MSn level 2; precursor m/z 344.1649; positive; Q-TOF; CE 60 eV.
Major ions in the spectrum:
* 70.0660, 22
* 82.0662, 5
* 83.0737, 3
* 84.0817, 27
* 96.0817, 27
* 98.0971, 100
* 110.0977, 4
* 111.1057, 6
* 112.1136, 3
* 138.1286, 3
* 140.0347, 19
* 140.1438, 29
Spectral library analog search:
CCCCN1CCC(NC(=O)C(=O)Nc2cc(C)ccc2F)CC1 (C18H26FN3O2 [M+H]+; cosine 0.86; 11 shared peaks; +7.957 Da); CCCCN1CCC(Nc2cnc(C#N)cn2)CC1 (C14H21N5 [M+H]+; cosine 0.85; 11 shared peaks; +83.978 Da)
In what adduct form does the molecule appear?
[M+H]+
Monoisotopic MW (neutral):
343.1566
Molecular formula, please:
C15H25N3O4S
Assigned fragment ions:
140.1438 C9H18N+; 98.0971 C6H12N+; 96.0817 C6H10N+; 84.0817 C5H10N+; 70.0660 C4H8N+
Neutral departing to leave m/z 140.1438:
C6H8N2O4S
Fingerprint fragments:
84.0817 = tetrahydropyridinium (piperidine type)
Elucidated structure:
O=S(=O)(NC1CCN(CCCC)CC1)c1cc(C(=O)O)n(C)c1
